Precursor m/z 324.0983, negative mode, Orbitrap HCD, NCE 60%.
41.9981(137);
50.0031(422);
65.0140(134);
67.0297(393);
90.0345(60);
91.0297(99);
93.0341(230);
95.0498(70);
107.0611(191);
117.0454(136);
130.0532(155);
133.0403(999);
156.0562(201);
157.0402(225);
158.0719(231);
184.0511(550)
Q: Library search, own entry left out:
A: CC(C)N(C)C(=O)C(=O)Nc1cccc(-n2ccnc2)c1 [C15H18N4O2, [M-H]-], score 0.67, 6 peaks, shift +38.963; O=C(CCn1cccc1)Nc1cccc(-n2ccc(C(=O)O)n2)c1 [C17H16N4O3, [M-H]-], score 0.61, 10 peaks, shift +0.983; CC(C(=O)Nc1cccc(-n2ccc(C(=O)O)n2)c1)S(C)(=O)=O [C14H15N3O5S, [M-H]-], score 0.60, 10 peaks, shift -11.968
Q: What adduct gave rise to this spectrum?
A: [M-H]-
Q: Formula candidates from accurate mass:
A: C9H19N5O6S (-0.1 ppm), C9H16F5N3O4 (-1.6 ppm), C17H15N3O4 (-2.1 ppm), C11H24N3O2PS2 (+2.5 ppm), C8H14F3N9S (+3.3 ppm); 29 CHNOPSFCl formulas within 5 ppm
Q: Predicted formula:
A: C17H15N3O4
Q: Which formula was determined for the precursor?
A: C17H14N3O4-
Q: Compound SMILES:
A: Cc1ccc(CC(=O)Nc2cccc(-n3ccc(C(=O)O)n3)c2)o1
